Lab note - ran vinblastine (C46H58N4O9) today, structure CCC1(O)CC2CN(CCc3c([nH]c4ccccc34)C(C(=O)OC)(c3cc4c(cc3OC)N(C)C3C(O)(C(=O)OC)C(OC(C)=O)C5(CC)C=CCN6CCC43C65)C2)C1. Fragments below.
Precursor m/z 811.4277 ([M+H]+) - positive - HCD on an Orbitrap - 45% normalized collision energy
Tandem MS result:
110.0960 = 0.20 [C7H12N+]
122.0960 = 0.20 [C8H12N+]
124.1116 = 0.26 [C8H14N+]
136.1116 = 0.12 [C9H14N+]
140.1067 = 0.17
144.0803 = 0.43 [C10H10N+]
154.1222 = 0.17 [C9H16NO+]
164.1067 = 0.16 [C10H14NO+]
188.1068 = 0.15 [C12H14NO+]
224.1281 = 1.00 [C12H18NO3+]
225.1386 = 0.57 [C15H17N2+]
265.1697 = 0.13 [C18H21N2+]
295.1812 = 0.14 [C19H23N2O+]
323.1755 = 0.13 [C20H23N2O2+]
337.1915 = 0.13 [C21H25N2O2+]
353.1863 = 0.29 [C21H25N2O3+]
